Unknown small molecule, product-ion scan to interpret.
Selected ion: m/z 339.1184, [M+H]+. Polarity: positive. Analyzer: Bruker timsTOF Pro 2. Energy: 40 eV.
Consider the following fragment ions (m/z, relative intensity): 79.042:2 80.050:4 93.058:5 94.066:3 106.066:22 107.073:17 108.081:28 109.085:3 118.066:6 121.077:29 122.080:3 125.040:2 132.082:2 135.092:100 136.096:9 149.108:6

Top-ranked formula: C16H19FN2O3S
What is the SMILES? CCN(C(C)c1cccnc1)S(=O)(=O)c1ccc(F)c(OC)c1
